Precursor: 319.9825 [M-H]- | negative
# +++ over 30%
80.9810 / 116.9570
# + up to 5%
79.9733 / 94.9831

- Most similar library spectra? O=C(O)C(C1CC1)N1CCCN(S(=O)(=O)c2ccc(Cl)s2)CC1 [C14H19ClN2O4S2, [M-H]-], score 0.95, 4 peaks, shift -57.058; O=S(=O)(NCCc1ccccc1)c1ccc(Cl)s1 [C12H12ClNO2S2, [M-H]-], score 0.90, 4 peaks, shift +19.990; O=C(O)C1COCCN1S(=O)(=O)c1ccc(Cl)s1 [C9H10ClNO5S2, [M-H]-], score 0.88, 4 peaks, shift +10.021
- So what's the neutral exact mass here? 320.9896
- Best-fit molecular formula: C11H12ClNO4S2
- Peak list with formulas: 116.9570 C4H2ClS-, 80.9810 C4HS-
- Putative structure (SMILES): COCC(NS(=O)(=O)c1ccc(Cl)s1)c1ccco1
- Proper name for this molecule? 5-chloro-N-[1-(furan-2-yl)-2-methoxyethyl]thiophene-2-sulfonamide
- Instrument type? Bruker timsTOF Pro 2
- Collision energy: 60 eV
- CCS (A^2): 164.2
